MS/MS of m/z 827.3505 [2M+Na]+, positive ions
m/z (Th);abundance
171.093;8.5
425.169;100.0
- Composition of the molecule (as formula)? C22H22N6O2
- What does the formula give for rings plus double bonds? 15
- Substructures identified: amide, benzene ring, pyridine, pyrazole
- Report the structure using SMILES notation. c1ccccc1Cn1cc(CN(C)C(=O)CCc2nc(-c3ccccn3)no2)cn1
- Instrument: Bruker timsTOF Pro 2
- Which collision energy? 60 eV
- Collision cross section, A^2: 273.1
